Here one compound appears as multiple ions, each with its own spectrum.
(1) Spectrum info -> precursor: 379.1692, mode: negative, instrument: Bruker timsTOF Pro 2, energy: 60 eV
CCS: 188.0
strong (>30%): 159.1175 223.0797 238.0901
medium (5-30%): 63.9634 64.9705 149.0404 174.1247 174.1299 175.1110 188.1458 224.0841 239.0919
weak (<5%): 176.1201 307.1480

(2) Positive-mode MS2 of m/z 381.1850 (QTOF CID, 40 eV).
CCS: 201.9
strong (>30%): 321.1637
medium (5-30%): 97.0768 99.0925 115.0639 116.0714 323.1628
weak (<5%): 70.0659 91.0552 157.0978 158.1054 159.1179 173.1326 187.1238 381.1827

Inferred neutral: 380.1765 from 379.1692 as [M-H]-; 380.1777 from 381.1850 as [M+H]+
1. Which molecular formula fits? C19H28N2O4S
2. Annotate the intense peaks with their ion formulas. from the [M-H]- precursor, 238.0901 C12H16NO2S-; 223.0797 C12H15O2S-; 159.1175 C12H15-; 64.9705 HO2S-; 63.9634 O2S-
3. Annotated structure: O=C(O)CCN1CCN(S(=O)(=O)c2ccc(C3CCCCC3)cc2)CC1
